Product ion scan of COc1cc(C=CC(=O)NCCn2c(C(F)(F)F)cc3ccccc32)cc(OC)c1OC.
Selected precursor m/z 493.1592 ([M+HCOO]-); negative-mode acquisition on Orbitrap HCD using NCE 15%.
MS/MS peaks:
m/e	447.152	184.037	44.998
rel_int	83	50	100
assignment	C23H22F3N2O4-	C9H5F3N-	-
